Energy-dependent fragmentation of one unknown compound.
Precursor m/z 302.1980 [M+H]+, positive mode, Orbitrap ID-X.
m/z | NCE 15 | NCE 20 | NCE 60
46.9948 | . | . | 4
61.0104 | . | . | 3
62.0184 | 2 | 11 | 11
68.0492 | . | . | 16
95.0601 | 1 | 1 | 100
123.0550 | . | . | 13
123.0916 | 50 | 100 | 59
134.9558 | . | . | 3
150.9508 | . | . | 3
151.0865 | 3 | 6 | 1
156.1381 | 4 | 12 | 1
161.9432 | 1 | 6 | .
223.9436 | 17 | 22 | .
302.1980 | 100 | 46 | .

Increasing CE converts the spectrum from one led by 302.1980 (C16H24N5O+) to one led by 95.0601 (C5H7N2+).
1. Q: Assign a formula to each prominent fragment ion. 123.0916 C7H11N2+, 123.0550 C6H7N2O+, 95.0601 C5H7N2+, 68.0492 C4H6N+
2. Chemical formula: C16H23N5O
3. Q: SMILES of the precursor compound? c1nn(CC)cc1CCN1CCc2ncnc(OCC)c2C1
